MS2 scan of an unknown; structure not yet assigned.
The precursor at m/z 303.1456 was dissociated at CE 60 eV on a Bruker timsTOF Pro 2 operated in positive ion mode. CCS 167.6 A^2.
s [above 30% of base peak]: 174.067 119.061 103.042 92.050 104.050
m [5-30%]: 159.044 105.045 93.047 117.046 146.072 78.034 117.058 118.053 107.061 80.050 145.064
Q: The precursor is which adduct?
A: [M+H]+
Q: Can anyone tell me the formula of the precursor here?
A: C15H19N4O3+
Q: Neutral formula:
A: C15H18N4O3
Q: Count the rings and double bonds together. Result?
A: 9
Q: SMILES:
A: Cn1ncc(C(=O)N2CCC(C(=O)O)CC2)c1-n1cccc1
Q: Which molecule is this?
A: 1-[1-methyl-5-(1H-pyrrol-1-yl)-1H-pyrazole-4-carbonyl]piperidine-4-carboxylic acid
